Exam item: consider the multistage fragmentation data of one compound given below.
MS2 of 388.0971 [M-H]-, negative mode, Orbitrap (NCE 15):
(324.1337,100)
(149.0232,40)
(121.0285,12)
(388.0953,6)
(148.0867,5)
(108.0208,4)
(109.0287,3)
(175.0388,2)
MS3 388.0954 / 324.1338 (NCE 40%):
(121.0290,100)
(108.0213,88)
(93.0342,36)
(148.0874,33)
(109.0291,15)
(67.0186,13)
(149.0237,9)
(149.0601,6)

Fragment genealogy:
C18H18N3O5S-, minus O2S gives C18H18N3O3-
{"formula": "C18H19N3O5S", "smiles": "CC1Oc2ccccc2OC1C(=O)Nc1ccc2c(c1)N(C)S(=O)(=O)N2C"}
